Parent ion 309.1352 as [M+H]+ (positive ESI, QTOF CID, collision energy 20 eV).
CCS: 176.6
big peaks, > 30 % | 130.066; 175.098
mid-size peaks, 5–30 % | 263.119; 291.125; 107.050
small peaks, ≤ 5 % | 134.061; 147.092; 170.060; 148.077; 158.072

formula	C17H16N4O2
fragments	291.125 C17H15N4O+; 175.098 C9H11N4+; 130.066 C9H8N+; 107.050 C7H7O+
smiles	O=C(Cc1ccccc1O)NCc1cn(-c2ccccc2)nn1
